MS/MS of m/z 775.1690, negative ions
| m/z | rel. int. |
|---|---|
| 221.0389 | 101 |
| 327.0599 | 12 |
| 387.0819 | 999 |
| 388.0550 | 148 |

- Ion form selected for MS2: [2M-H]-
- Suggest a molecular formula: C19H17FN2O4S
- Structure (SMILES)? CC1Sc2ccc(C(=O)NC(CC(=O)O)c3ccc(F)cc3)cc2NC1=O
- Which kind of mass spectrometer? Bruker timsTOF Pro 2
- Which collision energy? 40 eV
- Collision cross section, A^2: 262.1
